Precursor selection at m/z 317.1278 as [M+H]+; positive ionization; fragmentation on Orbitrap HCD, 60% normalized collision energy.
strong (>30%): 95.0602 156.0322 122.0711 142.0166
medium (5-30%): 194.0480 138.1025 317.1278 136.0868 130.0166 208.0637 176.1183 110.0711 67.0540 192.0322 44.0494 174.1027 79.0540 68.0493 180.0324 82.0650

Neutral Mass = 316.1203
Precursor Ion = C15H18ClN6+
Fragments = 194.0480 C9H9ClN3+; 156.0322 C6H7ClN3+; 142.0166 C5H5ClN3+; 122.0711 C6H8N3+; 95.0602 C5H7N2+
Formula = C15H17ClN6
Rdbe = 10
Groups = aniline nitrogen, pyrrolidine, pyrimidine, aryl chloride
Smiles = Cc1ccc(N2CC3CN(c4ncc(Cl)cn4)CC3C2)nn1
